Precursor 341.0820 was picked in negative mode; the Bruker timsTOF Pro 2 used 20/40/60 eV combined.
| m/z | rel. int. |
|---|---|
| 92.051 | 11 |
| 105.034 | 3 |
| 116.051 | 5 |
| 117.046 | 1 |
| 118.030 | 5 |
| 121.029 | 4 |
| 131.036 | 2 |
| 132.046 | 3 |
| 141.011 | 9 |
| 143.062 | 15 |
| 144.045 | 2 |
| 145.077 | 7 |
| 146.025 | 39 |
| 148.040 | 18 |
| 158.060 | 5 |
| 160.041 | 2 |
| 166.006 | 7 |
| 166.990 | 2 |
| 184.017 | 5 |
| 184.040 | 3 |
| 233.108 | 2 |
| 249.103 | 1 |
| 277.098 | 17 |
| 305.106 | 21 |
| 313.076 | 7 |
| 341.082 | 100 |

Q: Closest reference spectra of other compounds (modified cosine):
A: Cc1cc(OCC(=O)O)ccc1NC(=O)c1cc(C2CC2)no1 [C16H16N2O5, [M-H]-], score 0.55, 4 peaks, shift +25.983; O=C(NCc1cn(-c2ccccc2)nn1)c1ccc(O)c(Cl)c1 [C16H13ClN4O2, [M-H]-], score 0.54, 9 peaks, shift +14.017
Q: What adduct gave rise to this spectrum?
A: [M-H]-
Q: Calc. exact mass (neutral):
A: 342.0884
Q: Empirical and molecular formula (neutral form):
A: C17H15ClN4O2
Q: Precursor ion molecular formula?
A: C17H14ClN4O2-
Q: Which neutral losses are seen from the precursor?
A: ClH (hydrogen chloride) to 305.106
Q: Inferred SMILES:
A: O=C(Cc1ccc(O)cc1Cl)NCc1cn(-c2ccccc2)nn1
